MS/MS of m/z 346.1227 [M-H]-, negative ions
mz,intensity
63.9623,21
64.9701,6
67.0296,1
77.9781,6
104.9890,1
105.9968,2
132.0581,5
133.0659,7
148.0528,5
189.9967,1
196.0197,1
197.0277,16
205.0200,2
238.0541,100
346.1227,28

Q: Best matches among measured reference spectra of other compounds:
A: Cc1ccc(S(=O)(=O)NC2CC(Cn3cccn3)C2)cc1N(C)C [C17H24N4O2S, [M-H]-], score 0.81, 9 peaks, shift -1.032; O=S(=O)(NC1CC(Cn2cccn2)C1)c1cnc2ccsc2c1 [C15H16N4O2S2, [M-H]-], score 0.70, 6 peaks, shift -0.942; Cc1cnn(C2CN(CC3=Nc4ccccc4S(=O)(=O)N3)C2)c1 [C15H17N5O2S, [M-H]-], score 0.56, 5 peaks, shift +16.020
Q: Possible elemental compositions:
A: C17H21N3O3S (-1.1 ppm), C10H24ClFN5O3P (+3.0 ppm), C12H24F3N3OS2 (-3.8 ppm); 35 CHNOPSFCl formulas within 5 ppm
Q: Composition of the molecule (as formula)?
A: C17H21N3O3S
Q: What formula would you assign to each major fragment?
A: 238.0541 C11H12NO3S-; 197.0277 C9H9O3S-; 63.9623 O2S-
Q: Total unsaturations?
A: 9
Q: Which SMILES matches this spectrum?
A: CC1Cc2cc(S(=O)(=O)NC3CC(Cn4cccn4)C3)ccc2O1
Q: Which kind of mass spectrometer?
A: Orbitrap ID-X, MSn scans merged into one pseudo-MS2
Q: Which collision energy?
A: NCE 20/30/40/45/60 merged
